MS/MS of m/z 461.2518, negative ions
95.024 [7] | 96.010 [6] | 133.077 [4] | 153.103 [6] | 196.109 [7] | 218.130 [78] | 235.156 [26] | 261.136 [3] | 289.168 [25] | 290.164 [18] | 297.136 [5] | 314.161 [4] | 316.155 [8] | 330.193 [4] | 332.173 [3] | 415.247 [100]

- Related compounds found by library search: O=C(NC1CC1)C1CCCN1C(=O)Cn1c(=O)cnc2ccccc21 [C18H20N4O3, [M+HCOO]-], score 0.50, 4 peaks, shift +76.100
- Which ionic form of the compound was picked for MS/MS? [M+HCOO]-
- Which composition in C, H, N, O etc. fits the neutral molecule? C21H32N6O3
- What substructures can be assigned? amide; pyrazole
- In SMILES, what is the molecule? CC(C)NC(=O)c1cnn2c1CC(CNC(=O)CCc1nc(C(C)(C)C)no1)CC2
- Which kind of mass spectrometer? Bruker timsTOF Pro 2
- Energy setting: 40 eV
- Collision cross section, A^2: 213.4
